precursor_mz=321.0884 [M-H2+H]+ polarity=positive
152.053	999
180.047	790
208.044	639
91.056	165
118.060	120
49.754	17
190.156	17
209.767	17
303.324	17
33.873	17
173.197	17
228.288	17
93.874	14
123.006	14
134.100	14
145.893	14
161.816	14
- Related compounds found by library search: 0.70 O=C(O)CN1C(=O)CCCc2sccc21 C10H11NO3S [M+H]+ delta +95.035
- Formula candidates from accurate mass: C13H17F3N2O2S (+1.5 ppm), C9H21Cl2FN4O3 (-2.2 ppm), C7H20ClFN6O3S (-7.0 ppm), C13H23ClN2OS2 (+8.5 ppm); 72 CHNOPSFCl formulas within 10 ppm
- What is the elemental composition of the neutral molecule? C13H17F3N2O2S
- Annotated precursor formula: C13H16F3N2O2S+
- Which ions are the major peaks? 208.044 C10H10NO2S+, 180.047 C9H10NOS+, 152.053 C8H10NS+
- Structure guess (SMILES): FC(F)(F)CN(C)C(=O)Cn1c2c(sc1=O)CCCCC2
- Instrument: Bruker timsTOF Pro 2
- Energy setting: 20/40/60 eV combined
- Collision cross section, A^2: 162.4
